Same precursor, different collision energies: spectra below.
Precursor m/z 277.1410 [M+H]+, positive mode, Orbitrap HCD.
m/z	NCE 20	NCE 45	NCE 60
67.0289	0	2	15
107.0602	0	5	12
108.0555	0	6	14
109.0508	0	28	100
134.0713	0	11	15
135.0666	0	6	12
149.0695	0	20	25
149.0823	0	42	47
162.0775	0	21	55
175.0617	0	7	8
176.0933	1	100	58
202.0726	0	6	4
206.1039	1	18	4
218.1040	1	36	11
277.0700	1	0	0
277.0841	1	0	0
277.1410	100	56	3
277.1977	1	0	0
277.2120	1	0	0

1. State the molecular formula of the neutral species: C12H16N6O2
2. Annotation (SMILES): CNC(=O)C1CN(c2cc(C)nc3ncnn23)CCO1
